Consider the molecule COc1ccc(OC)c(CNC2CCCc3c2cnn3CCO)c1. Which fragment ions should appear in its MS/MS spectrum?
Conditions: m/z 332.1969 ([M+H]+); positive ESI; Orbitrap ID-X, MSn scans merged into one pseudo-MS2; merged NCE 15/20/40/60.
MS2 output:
45.0335:7[C2H5O+] 53.0386:3[C4H5+] 67.0541:4[C5H7+] 80.0494:4 81.0447:4[C4H5N2+] 81.0572:3[C5H7N+] 94.0650:13 95.0491:8[C6H7O+] 104.0494:2[C7H6N+] 121.0759:35[C7H9N2+] 147.0916:8[C9H11N2+] 165.1022:100[C9H13N2O+]
